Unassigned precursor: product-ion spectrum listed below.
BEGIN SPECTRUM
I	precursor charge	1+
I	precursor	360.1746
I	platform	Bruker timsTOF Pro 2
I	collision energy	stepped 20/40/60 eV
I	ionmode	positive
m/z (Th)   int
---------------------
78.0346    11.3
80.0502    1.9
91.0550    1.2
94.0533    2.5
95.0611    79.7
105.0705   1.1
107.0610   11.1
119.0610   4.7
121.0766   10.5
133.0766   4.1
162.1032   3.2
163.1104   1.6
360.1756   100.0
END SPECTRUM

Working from [M+H]+: M = 360.1746 - 1.0073 = 359.1673 Da.
65 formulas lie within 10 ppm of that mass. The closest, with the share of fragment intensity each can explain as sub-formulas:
C12H25N9S2 -0.3 ppm, 100%
C17H19F2N7 +0.9 ppm, 100%
C19H25N3O2S +1.6 ppm, 100%
C11H21N9O5 +2.1 ppm, 100%
C15H25N3O7 -5.4 ppm, 100%
Both C19H25N3O2S and C12H25N9S2 annotate the same product ions, yet the formula is C19H25N3O2S (+1.6 ppm, RDBE 9).
Annotated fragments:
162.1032 C9H12N3+, loss of C10H14O2S
133.0766 C8H9N2+, loss of C11H17NO2S
121.0766 C7H9N2+, loss of C12H17NO2S
119.0610 C7H7N2+, loss of C12H19NO2S
107.0610 C6H7N2+, loss of C13H19NO2S
95.0611 C5H7N2+, loss of C14H19NO2S
78.0346 C5H4N+, loss of C14H22N2O2S
The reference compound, CCC(C)c1ccc(S(=O)(=O)N2CCN(c3ccccn3)CC2)cc1, has the formula C19H25N3O2S.
